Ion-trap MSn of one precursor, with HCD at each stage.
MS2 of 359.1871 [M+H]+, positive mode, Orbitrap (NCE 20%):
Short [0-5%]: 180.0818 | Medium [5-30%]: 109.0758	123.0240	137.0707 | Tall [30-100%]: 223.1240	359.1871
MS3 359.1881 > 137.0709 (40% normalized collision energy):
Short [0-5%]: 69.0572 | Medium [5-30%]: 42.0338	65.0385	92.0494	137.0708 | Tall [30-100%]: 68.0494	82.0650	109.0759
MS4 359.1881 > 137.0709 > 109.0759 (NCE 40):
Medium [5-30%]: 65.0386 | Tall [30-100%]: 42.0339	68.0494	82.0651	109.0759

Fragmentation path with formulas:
C19H24FN4O2+ -(C12H15FN2O)-> C7H9N2O+ -(CO)-> C6H9N2+
Give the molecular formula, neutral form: C19H23FN4O2. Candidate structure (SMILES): Cc1n[nH]c(C)c1CC(=O)N1CCCN(C(=O)c2ccc(F)cc2)CC1.
